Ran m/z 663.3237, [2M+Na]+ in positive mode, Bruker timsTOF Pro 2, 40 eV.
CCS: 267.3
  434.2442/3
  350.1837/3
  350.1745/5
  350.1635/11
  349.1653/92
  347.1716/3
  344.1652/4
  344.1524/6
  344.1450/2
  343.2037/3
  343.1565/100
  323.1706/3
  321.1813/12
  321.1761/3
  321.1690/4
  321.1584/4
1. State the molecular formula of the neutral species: C16H24N4OS
2. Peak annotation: 343.1565 C16H24N4NaOS+
